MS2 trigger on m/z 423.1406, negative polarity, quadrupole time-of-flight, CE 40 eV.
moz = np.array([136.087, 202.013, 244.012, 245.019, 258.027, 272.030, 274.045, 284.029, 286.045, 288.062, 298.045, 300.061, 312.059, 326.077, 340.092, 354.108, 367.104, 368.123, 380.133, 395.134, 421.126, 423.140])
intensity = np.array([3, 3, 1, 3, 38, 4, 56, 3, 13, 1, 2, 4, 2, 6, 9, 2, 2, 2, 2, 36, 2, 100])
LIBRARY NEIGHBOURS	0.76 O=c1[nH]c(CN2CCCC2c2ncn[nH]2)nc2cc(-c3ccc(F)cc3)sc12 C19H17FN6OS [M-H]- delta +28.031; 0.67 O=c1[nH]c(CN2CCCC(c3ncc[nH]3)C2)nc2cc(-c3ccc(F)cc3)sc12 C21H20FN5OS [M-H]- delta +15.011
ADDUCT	[M-H]-
FORMULA	C21H21FN6OS
FRAGMENTS	340.092 C18H15FN3OS-, 286.045 C14H9FN3OS-, 274.045 C13H9FN3OS-
SMILES	Cc1nc(C2CCCN(Cc3nc4cc(-c5ccc(F)cc5)sc4c(=O)[nH]3)C2)n[nH]1
